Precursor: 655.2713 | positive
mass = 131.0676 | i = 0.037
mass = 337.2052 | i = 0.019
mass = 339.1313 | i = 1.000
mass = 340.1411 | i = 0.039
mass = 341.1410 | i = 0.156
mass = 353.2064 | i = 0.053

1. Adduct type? [2M+Na]+
2. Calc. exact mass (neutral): 316.1399
3. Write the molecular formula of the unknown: C15H19F3N2O2
4. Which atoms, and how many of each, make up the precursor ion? C30H38F6N4NaO4+
5. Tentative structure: COCC1(C)CCN(C(=O)c2ccc(C(F)(F)F)nc2)CC1
6. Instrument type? Bruker timsTOF Pro 2
7. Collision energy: 20 eV
8. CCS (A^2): 259.9
